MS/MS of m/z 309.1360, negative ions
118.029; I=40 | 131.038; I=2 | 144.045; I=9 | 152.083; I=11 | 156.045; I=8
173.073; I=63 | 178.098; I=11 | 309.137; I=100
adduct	[M-H]-
formula	C17H18N4O2
smiles	Cc1n[nH]c(C)c1CC(=O)N1CC(Oc2ccc(C#N)cc2)C1
instrument	Bruker timsTOF Pro 2
collision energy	20 eV
ccs	176.7
